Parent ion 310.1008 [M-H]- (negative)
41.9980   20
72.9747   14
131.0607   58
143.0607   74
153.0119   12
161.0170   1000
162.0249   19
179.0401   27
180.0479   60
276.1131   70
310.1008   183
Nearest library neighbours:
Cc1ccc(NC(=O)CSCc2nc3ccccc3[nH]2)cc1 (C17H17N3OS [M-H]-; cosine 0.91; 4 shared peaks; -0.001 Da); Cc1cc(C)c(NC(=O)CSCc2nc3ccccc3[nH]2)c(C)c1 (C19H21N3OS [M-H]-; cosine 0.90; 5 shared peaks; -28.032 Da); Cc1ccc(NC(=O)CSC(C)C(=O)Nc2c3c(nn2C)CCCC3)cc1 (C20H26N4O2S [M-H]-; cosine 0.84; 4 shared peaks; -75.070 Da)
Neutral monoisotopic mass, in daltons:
311.1092
Write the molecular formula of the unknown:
C17H17N3OS
Interpreted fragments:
180.0479 C9H10NOS-; 161.0170 C8H5N2S-; 131.0607 C8H7N2-
Unsaturation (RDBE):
11
Annotation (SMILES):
C(NC(=O)CSCc1nc2ccccc2[nH]1)c1ccccc1
MS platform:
Orbitrap ID-X
Collision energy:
stepped or merged NCE 20/30/60
